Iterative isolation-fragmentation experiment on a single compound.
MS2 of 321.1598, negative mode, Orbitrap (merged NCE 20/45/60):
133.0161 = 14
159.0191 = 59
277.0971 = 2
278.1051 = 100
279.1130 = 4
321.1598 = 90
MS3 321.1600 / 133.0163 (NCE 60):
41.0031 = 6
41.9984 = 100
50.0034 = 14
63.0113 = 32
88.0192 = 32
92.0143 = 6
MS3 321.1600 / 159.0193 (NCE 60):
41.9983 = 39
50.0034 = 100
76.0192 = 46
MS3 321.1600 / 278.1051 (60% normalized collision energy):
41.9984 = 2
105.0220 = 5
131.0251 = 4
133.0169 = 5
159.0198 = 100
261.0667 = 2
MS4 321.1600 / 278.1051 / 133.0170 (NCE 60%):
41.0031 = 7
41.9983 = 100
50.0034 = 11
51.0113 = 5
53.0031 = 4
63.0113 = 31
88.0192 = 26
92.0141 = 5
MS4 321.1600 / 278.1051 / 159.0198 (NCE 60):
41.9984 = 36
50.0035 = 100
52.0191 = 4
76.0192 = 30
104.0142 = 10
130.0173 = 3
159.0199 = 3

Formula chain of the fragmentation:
C20H21N2O2-, minus C12H18 gives C8H3N2O2-
C20H21N2O2-, minus C3H7 gives C17H14N2O2-, minus C9H11 gives C8H3N2O2-
1. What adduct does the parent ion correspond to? [M-H]-
2. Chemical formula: C20H22N2O2
3. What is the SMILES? CC(C)c1ccc(-c2nc(=O)n(C(C)C)c3ccc(O)cc23)cc1
